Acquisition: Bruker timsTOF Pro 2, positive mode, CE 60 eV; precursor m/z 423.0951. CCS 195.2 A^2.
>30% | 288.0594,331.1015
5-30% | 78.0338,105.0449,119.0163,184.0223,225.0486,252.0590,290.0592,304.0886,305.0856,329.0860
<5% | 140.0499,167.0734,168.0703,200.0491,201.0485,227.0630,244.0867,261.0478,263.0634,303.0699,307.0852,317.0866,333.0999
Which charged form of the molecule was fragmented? [M+H]+
Formula: C21H18N4O2S2
Identity: 3-{[5-phenyl-2-(pyridin-2-yl)thieno[2,3-d]pyrimidin-4-yl]amino}-1lambda6-thiolane-1,1-dione
Propose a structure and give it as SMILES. O=S1(=O)CCC(Nc2nc(-c3ccccn3)nc3scc(-c4ccccc4)c23)C1
